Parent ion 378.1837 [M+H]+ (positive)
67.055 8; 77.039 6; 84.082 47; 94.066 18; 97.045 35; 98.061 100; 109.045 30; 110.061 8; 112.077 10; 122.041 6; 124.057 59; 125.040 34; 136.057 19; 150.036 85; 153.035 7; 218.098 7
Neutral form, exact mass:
377.1751
Which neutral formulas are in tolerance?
C16H25F2N3O5 (+0.5 ppm), C16H31ClF3NOS (-0.7 ppm), C19H24FN3O4 (+3.6 ppm), C15H26F2N5O2P (-7.4 ppm), C19H27ClF3NO (+8.2 ppm); 71 CHNOPSFCl formulas within 10 ppm
Which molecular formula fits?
C19H24FN3O4
Determine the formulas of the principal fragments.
150.036 C8H5FNO+, 124.057 C7H7FN+, 98.061 C5H8NO+, 97.045 C6H6F+, 84.082 C5H10N+
Name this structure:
2-(2-fluorophenyl)-2-{[1-(pyrrolidine-1-carbonyl)piperidin-3-yl]formamido}acetic acid
Molecular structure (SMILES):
C(=O)(NC(C(=O)O)c1ccccc1F)C1CCCN(C(=O)N2CCCC2)C1
Instrument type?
Bruker timsTOF Pro 2
Which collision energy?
60 eV
CCS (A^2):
191.2
